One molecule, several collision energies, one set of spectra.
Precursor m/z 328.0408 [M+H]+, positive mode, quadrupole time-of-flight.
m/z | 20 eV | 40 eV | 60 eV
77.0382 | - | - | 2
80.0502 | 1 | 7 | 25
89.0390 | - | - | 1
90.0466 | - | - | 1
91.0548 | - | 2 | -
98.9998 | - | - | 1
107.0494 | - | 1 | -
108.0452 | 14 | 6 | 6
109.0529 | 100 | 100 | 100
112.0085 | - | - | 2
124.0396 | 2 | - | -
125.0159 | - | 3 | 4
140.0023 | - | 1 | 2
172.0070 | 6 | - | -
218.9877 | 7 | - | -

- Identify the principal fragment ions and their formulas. 109.0529 C6H7NO+, 108.0452 C6H6NO+, 80.0502 C5H6N+
- what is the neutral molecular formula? C14H14ClNO4S
- Assigned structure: c1(NS(=O)(=O)c2cc(Cl)c(C)cc2OC)ccccc1O
